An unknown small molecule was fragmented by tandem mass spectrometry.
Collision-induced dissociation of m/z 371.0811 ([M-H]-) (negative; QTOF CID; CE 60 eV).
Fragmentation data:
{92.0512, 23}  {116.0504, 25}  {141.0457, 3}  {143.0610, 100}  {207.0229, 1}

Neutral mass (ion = [M-H]-): 371.0811 + 1.0073 = 372.0884 Da.
Formula: C17H16N4O4S, -2.3 ppm, RDBE 12 (one of 149 candidates at 10 ppm).
Observed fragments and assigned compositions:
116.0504 C8H6N-, loss of C9H9N3O4S
92.0512 C6H6N-, loss of C11H9N3O4S
Result: 2-[4-(1-phenyl-1H-pyrazole-4-sulfonamido)phenoxy]acetamide | C17H16N4O4S | c1(NS(=O)(=O)c2cnn(-c3ccccc3)c2)ccc(OCC(N)=O)cc1
